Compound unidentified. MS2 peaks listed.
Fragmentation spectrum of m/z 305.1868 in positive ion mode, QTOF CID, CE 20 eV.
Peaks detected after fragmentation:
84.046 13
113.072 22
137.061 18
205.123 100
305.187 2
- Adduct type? [M+H]+
- Which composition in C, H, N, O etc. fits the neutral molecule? C17H24N2O3
- Identify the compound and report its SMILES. COc1ccc(CNC(=O)N2CCC2)cc1OC1CCCC1
- State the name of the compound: N-{[3-(cyclopentyloxy)-4-methoxyphenyl]methyl}azetidine-1-carboxamide
